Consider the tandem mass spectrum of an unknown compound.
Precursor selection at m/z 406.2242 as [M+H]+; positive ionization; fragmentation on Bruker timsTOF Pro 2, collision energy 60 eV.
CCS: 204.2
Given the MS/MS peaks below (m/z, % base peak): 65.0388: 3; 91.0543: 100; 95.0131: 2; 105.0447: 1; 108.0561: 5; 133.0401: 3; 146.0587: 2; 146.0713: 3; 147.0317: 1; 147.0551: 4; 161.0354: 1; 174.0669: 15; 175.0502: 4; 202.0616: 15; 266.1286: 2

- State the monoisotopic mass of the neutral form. 405.2165
- Precursor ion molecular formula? C23H28N5O2+
- Precursor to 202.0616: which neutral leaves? C13H20N2
- Elemental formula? C23H27N5O2
- Known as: N-[(1-benzylpiperidin-2-yl)methyl]-1-(1-methyl-1H-pyrazol-4-yl)-6-oxo-1,6-dihydropyridine-3-carboxamide
- In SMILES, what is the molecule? C1CCCC(CNC(=O)c2ccc(=O)n(-c3cnn(C)c3)c2)N1Cc1ccccc1
